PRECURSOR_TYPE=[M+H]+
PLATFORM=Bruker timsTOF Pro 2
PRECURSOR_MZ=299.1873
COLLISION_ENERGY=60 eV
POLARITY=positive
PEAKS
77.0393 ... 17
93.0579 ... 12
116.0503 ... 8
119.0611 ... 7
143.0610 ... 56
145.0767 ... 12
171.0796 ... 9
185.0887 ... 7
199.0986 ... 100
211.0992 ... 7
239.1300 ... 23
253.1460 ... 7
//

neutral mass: 298.1794
formula: C17H22N4O
smiles: CCOCC1CCN(c2cc(Nc3ccccc3)ncn2)C1
